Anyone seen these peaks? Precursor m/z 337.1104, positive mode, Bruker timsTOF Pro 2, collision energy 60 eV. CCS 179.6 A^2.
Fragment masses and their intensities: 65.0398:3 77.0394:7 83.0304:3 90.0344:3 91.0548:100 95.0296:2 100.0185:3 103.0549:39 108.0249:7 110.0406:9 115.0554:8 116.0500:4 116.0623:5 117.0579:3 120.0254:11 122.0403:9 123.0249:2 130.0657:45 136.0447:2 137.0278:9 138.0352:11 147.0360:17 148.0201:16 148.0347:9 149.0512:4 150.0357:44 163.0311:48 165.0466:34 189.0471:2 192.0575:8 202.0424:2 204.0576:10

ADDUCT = [M+H]+
PRECURSOR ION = C18H14FN4O2+
DIAGNOSTIC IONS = 91.0548 = benzyl/tropylium
FORMULA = C18H13FN4O2
SMILES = O=c1c2ccc(F)cc2ncn1Cc1noc(Cc2ccccc2)n1
